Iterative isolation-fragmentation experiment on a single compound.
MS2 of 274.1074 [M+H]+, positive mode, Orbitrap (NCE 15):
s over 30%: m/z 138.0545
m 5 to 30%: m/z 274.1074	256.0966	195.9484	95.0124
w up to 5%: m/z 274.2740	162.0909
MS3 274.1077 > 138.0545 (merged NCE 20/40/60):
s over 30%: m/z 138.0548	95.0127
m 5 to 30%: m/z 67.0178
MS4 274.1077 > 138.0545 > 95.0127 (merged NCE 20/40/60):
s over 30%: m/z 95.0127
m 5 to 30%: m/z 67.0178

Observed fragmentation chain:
C15H16NO4+ -(C8H8O2)-> C7H8NO2+ -(C2H5N)-> C5H3O2+
Q: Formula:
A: C15H15NO4
Q: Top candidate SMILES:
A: O=C(c1ccoc1)N1CCOc2ccccc2C1CO
